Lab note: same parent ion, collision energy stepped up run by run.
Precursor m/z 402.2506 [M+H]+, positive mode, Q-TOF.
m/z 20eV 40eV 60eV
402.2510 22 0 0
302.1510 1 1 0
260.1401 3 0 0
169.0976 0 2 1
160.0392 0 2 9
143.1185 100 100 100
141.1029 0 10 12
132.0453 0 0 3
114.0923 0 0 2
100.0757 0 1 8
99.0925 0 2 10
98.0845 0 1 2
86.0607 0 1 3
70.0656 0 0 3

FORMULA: C21H31N5O3
NAME: N-{[4-(4-methylpiperazine-1-carbonyl)phenyl]methyl}-octahydropyrazino[2,1-c][1,4]oxazine-8-carboxamide
SMILES: C(NC(=O)N1CCN2CCOCC2C1)c1ccc(C(=O)N2CCN(C)CC2)cc1
